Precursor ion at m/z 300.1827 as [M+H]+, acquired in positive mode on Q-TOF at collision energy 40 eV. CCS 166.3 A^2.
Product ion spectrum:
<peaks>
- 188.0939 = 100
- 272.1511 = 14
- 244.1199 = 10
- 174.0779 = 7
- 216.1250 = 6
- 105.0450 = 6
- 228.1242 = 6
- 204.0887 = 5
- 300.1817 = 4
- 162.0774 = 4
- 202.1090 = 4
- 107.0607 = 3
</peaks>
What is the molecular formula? C16H21N5O. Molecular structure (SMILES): CCn1c(-c2ccccn2)nnc1N1CCOCC2(CC2)C1.
